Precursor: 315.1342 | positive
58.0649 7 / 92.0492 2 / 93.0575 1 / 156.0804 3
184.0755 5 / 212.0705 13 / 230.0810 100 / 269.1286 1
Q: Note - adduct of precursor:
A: [M+H]+
Q: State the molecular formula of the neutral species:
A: C17H18N2O4
Q: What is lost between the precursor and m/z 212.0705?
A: C4H9NO2
Q: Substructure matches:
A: carboxylic acid, amide, benzene ring, pyridine
Q: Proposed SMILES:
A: CC(C)(NC(=O)c1cccc(OCc2cccnc2)c1)C(=O)O
Q: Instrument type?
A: Orbitrap ID-X
Q: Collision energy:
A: NCE 30
